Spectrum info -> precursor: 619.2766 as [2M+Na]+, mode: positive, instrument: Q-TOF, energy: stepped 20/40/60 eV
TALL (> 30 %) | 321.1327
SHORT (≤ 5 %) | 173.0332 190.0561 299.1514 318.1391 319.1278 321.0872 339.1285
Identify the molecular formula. C16H18N4O2. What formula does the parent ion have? C32H36N8NaO4+. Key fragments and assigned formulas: 321.1327 C16H18N4NaO2+; 173.0332 C7H6N2NaO2+. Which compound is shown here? N-[cyclopropyl(pyridin-4-yl)methyl]-5,6-dimethyl-3-oxo-3,4-dihydropyrazine-2-carboxamide. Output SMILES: Cc1nc(C(=O)NC(c2ccncc2)C2CC2)c(=O)[nH]c1C.
